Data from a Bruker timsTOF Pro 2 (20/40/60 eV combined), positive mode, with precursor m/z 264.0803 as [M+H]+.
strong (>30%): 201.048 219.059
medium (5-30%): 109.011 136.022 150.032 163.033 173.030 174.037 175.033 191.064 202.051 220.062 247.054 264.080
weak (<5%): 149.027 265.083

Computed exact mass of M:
263.0728
Parent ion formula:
C12H14N3O2S+
Which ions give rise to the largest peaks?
247.054 C12H11N2O2S+; 219.059 C11H11N2OS+; 201.048 C11H9N2S+; 175.033 C9H7N2S+; 163.033 C8H7N2S+
Annotation, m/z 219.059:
C11H11N2OS+
What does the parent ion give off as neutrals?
H3N (ammonia) to 247.054; CH3NO (formamide (or NH3 + CO)) to 219.059
Proposed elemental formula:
C12H13N3O2S
Rings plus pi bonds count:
8
Notes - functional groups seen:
amide; alcohol; aniline nitrogen; benzene ring; pyrrolidine; thiazole
Which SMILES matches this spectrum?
NC(=O)C1CC(O)CN1c1nc2ccccc2s1
State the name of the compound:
(2S,4R)-1-(1,3-benzothiazol-2-yl)-4-hydroxypyrrolidine-2-carboxamide
